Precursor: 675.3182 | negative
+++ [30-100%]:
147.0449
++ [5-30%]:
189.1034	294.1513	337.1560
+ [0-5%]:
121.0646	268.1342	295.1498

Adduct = [2M-H]-
Formula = C20H22N2O3
Precursor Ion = C40H43N4O6-
Fragments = 337.1560 C20H21N2O3-, 189.1034 C11H13N2O-, 147.0449 C9H7O2-
Name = 4-[2-(3-hydroxy-4-methylphenyl)acetyl]-3-(3-methylphenyl)piperazin-2-one
Smiles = c1cc(C)cc(C2C(=O)NCCN2C(=O)Cc2ccc(C)c(O)c2)c1
Instrument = Bruker timsTOF Pro 2
Collision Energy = 60 eV
Ccs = 252.3
